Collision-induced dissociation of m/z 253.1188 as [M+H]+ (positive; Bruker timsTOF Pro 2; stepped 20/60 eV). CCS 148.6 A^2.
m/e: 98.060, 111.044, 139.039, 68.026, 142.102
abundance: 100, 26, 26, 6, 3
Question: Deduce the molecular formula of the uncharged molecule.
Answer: C12H16N2O4
Question: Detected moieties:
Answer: ester, amide, methoxy, primary amine, furan
Question: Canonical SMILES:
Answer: COC(=O)c1ccc(CNC(=O)CC2(N)CC2)o1
Question: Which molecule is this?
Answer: methyl 5-{[2-(1-aminocyclopropyl)acetamido]methyl}furan-2-carboxylate
